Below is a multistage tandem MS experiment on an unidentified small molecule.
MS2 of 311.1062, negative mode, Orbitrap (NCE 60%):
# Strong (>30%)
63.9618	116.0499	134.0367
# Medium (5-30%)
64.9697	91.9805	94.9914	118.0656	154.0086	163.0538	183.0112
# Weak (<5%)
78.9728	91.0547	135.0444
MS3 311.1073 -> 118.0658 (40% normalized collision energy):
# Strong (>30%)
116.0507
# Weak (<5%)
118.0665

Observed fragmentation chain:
C14H19N2O4S- -(C6H11NO4S)-> C8H8N-
Adduct	[M-H]-
Formula	C14H20N2O4S
Smiles	O=C(O)c1cccc(CCNS(=O)(=O)N2CCCCC2)c1
